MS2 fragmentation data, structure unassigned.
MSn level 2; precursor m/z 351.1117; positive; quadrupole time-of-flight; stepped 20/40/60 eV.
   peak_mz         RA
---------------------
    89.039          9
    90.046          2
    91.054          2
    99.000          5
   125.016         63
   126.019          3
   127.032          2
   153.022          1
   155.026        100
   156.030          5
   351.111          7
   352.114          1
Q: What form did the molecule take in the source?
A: [M+H]+
Q: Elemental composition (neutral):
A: C17H19ClN2O4
Q: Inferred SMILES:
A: COc1cc(Cl)ccc1Cn1cc(C2OCCCC2C(=O)O)cn1
Q: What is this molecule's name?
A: (2R,3R)-2-{1-[(4-chloro-2-methoxyphenyl)methyl]-1H-pyrazol-4-yl}oxane-3-carboxylic acid
